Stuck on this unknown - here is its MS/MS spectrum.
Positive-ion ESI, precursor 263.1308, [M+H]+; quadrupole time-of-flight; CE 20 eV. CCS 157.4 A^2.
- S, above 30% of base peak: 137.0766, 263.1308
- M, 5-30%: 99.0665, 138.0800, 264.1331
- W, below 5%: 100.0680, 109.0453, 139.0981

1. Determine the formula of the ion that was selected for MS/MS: C13H16FN4O+
2. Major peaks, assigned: 137.0766 C9H10F+, 109.0453 C7H6F+, 99.0665 C3H7N4+
3. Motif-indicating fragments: 109.0453 = fluorobenzyl
4. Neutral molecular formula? C13H15FN4O
5. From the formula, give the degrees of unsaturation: 8
6. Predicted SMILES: Cn1cnnc1NC(=O)C(C)(C)c1ccc(F)cc1
